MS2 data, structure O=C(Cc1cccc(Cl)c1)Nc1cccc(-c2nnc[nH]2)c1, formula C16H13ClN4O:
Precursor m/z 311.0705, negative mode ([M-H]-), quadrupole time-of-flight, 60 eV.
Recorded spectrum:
104.040: 8, 115.031: 32, 115.034: 17, 117.047: 9, 117.050: 4, 131.049: 78, 132.056: 8, 142.039: 13, 142.042: 47, 150.998: 25 (C8H4ClO-), 156.032: 14, 157.041: 10, 158.059: 100, 159.068: 71, 185.046: 86, 185.052: 13
CCS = 173.9
